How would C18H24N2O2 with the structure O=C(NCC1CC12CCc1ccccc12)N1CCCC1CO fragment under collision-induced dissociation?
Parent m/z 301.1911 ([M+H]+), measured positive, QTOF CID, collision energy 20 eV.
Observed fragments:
84.0809:6 85.0649:6 102.0915:100 128.0709:39 157.1015:77 174.1280:46 200.1068:4 301.1915:67
